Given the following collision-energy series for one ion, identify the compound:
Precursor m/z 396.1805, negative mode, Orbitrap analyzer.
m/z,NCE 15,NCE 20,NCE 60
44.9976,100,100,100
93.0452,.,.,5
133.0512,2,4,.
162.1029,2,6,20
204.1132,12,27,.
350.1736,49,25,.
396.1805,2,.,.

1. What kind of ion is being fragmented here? [M+HCOO]-
2. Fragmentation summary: 350.1736 C18H20N7O-, 204.1132 C11H14N3O-, 162.1029 C9H12N3-
3. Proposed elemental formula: C18H21N7O
4. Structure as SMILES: c1ccnc(N2CCN(C(=O)CCNc3cnc4cnccn34)CC2)c1
5. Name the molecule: 3-({IMIDAZO[1,2-A]PYRAZIN-3-YL}AMINO)-1-[4-(PYRIDIN-2-YL)PIPERAZIN-1-YL]PROPAN-1-ONE
